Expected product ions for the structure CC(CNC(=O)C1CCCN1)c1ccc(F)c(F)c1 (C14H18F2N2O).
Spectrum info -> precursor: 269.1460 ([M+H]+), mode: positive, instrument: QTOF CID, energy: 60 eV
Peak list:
68.050 → 5 (C4H6N+)
70.065 → 100 (C4H8N+)
127.036 → 18 (C7H5F2+)
Ion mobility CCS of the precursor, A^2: 162.9
